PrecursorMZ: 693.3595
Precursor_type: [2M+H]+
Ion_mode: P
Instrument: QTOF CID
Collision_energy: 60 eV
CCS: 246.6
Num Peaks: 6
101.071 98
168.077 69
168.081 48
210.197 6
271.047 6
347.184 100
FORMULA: C16H22N6O3
GROUPS: nitrile; urea; piperidine; pyrimidine
SMILES: CN1CCN(C2CCN(c3c(C#N)c(=O)n(C)c(=O)n3C)CC2)C1=O
